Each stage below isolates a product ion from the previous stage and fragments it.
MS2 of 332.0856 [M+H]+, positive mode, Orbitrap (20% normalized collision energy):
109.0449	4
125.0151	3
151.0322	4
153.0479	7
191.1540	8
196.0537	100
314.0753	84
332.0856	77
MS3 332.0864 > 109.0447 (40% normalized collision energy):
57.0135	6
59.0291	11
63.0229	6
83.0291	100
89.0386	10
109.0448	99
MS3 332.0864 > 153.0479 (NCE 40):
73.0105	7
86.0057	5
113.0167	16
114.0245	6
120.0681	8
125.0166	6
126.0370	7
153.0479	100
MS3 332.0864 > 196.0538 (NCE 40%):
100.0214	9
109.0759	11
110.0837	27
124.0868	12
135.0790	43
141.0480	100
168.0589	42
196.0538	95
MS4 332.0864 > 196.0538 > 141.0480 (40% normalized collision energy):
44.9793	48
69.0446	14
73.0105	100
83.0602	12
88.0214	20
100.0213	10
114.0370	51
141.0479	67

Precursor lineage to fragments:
C16H15FN3O2S+ -(C9H9N3O2S)-> C7H6F+
C16H15FN3O2S+ -(C9H6FNO2)-> C7H9N2S+
C16H15FN3O2S+ -(C8H5FO)-> C8H10N3OS+ -(C2HNO)-> C6H9N2S+
Q: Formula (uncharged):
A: C16H14FN3O2S
Q: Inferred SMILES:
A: n1c(C)c(NC(=O)Cc2ccc(F)cc2)c(=O)n2c(C)csc12
